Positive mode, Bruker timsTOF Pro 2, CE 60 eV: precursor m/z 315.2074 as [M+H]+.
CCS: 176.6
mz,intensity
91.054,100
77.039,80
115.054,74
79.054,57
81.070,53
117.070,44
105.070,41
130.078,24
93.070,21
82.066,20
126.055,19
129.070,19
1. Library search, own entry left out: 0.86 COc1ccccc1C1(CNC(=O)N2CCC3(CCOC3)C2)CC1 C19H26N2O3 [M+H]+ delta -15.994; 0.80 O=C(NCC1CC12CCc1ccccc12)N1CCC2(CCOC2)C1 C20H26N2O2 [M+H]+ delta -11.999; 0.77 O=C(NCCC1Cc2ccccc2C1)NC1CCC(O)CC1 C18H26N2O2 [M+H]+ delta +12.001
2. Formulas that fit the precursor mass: C14H29F3N2S (-0.7 ppm), C16H27FN2O3 (-1.4 ppm), C19H26N2O2 (+2.2 ppm), C16H30ClF3 (+4.2 ppm), C16H30N2O2S (-8.5 ppm); 18 CHNOPSFCl formulas within 10 ppm
3. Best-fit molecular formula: C19H26N2O2
4. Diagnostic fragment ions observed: 77.039 = phenyl
5. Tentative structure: Cc1ccccc1C1(CNC(=O)N2CCC3(CCOC3)C2)CC1
